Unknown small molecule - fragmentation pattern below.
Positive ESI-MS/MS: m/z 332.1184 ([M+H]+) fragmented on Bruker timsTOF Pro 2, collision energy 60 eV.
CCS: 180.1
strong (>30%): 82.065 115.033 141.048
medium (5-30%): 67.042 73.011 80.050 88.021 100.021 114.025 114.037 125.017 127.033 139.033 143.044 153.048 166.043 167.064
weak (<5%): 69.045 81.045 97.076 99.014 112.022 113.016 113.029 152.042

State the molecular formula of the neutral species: C15H17N5O2S. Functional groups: tertiary amine; piperazine; furan; thiazole. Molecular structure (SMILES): Cc1csc(N2CCN(Cc3nc(-c4ccoc4)no3)CC2)n1.
